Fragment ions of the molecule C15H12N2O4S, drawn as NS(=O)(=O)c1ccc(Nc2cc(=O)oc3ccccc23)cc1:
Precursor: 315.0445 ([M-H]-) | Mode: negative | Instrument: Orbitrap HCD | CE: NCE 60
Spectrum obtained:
Mz:77.9649 | relInt:8 | id:NO2S-
Mz:117.0339 | relInt:100 | id:C8H5O-
Mz:133.0401 | relInt:6
Mz:195.0225 | relInt:11
Mz:197.0017 | relInt:15
Mz:235.0629 | relInt:33 | id:C15H9NO2-
Mz:236.0709 | relInt:22 | id:C15H10NO2-
Mz:238.0501 | relInt:6
